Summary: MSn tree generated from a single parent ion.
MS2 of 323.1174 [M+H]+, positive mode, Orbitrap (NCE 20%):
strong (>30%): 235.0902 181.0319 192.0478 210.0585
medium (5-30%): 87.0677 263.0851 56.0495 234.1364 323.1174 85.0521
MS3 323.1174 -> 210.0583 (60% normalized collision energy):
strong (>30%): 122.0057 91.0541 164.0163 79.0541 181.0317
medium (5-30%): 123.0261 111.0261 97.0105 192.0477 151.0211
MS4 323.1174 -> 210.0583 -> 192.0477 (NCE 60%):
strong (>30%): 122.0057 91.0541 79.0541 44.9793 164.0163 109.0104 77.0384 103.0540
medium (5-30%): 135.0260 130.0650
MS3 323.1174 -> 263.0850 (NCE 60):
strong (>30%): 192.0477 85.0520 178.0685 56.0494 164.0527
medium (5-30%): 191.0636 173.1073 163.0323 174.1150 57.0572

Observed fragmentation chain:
C14H19N4O3S+ -(CH4N2O)-> C13H15N2O2S+
FORMULA: C14H18N4O3S
SMILES: C(C(=O)NCCOC)n1nnc2sc3c(c2c1=O)CCCC3
